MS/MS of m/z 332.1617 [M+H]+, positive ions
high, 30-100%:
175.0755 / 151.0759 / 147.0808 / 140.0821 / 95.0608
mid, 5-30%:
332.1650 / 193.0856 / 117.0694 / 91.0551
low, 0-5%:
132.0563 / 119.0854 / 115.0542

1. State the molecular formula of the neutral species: C17H21N3O4
2. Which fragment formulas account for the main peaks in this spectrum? 193.0856 C11H13O3+, 175.0755 C11H11O2+, 151.0759 C9H11O2+, 147.0808 C10H11O+, 140.0821 C6H10N3O+, 117.0694 C9H9+, 95.0608 C5H7N2+, 91.0551 C7H7+
3. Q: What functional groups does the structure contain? carboxylic acid; amide; methoxy; benzene ring; pyrazole
4. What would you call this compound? 3-(3-methoxyphenyl)-3-[2-(1H-pyrazol-1-yl)propanamido]butanoic acid
5. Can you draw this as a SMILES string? COc1cccc(C(C)(CC(=O)O)NC(=O)C(C)n2cccn2)c1
6. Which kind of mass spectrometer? Bruker timsTOF Pro 2
7. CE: stepped 20/40 eV
8. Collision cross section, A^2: 178.9
